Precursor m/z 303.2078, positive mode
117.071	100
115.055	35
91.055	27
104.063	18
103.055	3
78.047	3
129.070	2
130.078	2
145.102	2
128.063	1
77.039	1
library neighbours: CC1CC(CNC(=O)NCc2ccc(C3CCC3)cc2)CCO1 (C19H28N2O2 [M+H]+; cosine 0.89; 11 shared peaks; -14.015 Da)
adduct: [M+H]+
neutral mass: 302.1994
candidate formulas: C15H27FN2O3 (-0.2 ppm), C16H31O3P (-1.8 ppm), C18H26N2O2 (+3.6 ppm), C15H27F5 (-9.2 ppm); 13 CHNOPSFCl formulas within 10 ppm
formula: C18H26N2O2
diagnostic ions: 91.055 = benzyl/tropylium
rdbe: 7
smiles: NC(=O)CC1(O)CCCN(Cc2ccc(C3CCC3)cc2)C1
instrument: Bruker timsTOF Pro 2
collision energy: 60 eV
ccs: 178.0
